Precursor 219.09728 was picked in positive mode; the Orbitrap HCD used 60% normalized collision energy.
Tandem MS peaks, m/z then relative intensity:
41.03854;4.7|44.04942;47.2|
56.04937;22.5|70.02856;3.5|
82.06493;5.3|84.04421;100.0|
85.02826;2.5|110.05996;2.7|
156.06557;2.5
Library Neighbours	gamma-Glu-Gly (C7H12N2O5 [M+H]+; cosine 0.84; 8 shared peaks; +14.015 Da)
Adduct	[M+H]+
Candidate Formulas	C8H14N2O5 (-1.2 ppm), C11H19ClS (+1.9 ppm), C14H12F2 (-3.2 ppm)
Formula	C8H14N2O5
Fragments	84.04421 C4H6NO+; 82.06493 C5H8N+; 70.02856 C3H4NO+; 56.04937 C3H6N+; 44.04942 C2H6N+; 41.03854 C3H5+
Smiles	CC(NC(=O)CCC(N)C(=O)O)C(=O)O
Name	Gamma-Glutamylalanine
